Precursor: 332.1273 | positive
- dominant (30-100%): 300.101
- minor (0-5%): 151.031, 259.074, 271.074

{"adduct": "[M+H]+", "neutral_mass": "331.1200", "formula": "C16H18ClN5O", "fragments": "300.101 C15H15ClN5+", "groups": "methoxy, benzene ring, pyrazole, pyrimidine, aryl chloride", "smiles": "COC(C)(CNc1ncnc2c1cnn2C)c1cccc(Cl)c1", "instrument": "Orbitrap ID-X", "collision_energy": "30% (normalized)"}
